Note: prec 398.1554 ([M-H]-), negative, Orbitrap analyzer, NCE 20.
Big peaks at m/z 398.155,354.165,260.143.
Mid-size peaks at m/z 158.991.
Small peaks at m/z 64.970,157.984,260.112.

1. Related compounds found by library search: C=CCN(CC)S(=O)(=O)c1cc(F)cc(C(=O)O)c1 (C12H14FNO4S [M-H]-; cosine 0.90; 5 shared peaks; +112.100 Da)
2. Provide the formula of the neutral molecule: C18H26FN3O4S
3. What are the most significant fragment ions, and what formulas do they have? 354.165 C17H25FN3O2S-, 260.143 C11H22N3O2S-, 64.970 HO2S-
4. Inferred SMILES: CN1CCCCC1CN1CCN(S(=O)(=O)c2cc(F)cc(C(=O)O)c2)CC1
